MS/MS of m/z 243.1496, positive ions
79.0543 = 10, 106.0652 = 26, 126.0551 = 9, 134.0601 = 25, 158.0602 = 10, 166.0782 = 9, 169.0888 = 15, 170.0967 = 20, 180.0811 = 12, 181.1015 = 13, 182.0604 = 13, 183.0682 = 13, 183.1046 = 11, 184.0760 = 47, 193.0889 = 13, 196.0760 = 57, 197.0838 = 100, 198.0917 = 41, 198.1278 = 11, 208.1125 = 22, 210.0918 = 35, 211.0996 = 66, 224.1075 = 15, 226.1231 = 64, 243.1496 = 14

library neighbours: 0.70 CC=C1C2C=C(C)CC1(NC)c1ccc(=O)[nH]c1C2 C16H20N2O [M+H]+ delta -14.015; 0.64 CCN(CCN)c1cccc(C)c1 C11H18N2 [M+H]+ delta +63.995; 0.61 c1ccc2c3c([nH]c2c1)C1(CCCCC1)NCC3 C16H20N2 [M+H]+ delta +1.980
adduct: [M+H]+
formula: C15H18N2O
fragments: 226.1231 C15H16NO+; 211.0996 C14H13NO+; 197.0838 C13H11NO+
neutral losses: H3N (ammonia) to 226.1231
class: Quinolines and derivatives / Quinolones and derivatives
np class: Alkaloids / Pseudoalkaloids / Terpenoid alkaloids
smiles: c12[nH]c(=O)ccc1C1(N)CC(C)=CC(C2)C1=CC
name: Huperzine A
main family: Lycopodiaceae
instrument: Orbitrap ID-X
collision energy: NCE 45
